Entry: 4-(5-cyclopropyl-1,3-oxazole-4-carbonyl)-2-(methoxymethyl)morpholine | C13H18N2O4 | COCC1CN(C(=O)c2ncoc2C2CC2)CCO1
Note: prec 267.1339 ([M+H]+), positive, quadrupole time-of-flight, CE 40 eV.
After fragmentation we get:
78.0344 4 C5H4N+
80.0503 45 C5H6N+
81.0344 5 C5H5O+
94.0298 6 C5H4NO+
107.0251 2 C5H3N2O+
108.0450 100 C6H6NO+
110.0246 2 C5H4NO2+
135.0558 9 C7H7N2O+
136.0402 78 C7H6NO2+
179.0820 4 C9H11N2O2+
180.0661 2 C9H10NO3+
